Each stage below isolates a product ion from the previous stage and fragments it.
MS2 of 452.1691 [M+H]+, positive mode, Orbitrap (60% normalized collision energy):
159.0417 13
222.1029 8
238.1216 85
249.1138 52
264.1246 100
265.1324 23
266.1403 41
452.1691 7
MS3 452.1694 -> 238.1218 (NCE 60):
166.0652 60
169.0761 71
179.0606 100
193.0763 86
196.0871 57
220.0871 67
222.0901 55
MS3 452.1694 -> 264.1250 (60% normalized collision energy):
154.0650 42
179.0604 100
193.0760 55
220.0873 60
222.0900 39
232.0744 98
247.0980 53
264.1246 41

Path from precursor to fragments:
C24H21F3N5O+ -(C8H5F3N4)-> C16H16NO+
formula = C24H20F3N5O
class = Organoheterocyclic compounds > Indoles and derivatives > Phenylacetylindoles
smiles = C(C(=O)N1CCc2cc(-c3cn(C)c4ncnc(N)c34)ccc21)c1cccc(C(F)(F)F)c1
